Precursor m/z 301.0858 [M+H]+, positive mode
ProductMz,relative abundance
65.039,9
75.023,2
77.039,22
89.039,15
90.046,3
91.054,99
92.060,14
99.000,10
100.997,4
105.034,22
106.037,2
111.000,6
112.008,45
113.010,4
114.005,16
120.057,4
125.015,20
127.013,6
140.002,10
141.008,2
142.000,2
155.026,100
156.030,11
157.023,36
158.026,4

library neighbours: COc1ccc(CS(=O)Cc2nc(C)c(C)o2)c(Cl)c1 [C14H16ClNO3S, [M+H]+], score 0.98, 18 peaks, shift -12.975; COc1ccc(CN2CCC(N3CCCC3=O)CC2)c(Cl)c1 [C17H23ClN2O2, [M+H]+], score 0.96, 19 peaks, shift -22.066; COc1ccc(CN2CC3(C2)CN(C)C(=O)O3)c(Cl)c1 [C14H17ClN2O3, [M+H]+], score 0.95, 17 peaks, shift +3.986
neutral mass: 300.0778
candidate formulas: C15H13ClN4O (+2.4 ppm), C15H21ClS2 (+4.0 ppm), C11H21ClO5S (-4.3 ppm), C13H9FN6O2 (+4.7 ppm), C13H17O6P (+7.5 ppm); 58 CHNOPSFCl formulas within 10 ppm
formula: C15H13ClN4O
fragments: 155.026 C8H8ClO+; 125.015 C7H6Cl+; 112.008 C6H5Cl+; 105.034 C7H5O+; 99.000 C5H4Cl+; 91.054 C7H7+; 89.039 C7H5+; 77.039 C6H5+
rdbe: 11
smiles: COc1ccc(Cn2ccnc2-c2cnccn2)c(Cl)c1
instrument: Bruker timsTOF Pro 2
collision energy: 60 eV
ccs: 164.8
